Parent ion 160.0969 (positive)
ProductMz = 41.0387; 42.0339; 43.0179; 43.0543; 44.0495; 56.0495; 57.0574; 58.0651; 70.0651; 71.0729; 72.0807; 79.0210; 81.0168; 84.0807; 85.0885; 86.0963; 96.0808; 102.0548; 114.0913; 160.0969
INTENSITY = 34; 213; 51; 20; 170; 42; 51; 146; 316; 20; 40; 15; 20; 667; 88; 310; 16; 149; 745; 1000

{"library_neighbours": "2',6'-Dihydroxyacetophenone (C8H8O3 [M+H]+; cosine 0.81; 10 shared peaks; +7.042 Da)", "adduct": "[M+H]+", "neutral_mass": "159.0895", "formula": "C7H13NO3", "fragments": "114.0913 C6H12NO+, 102.0548 C4H8NO2+, 86.0963 C5H12N+, 84.0807 C5H10N+, 70.0651 C4H8N+, 58.0651 C3H8N+, 44.0495 C2H6N+, 42.0339 C2H4N+", "smiles": "CN1CC(C)OC(C(=O)O)C1", "instrument": "Orbitrap ID-X", "collision_energy": "NCE 20/30/60 merged"}
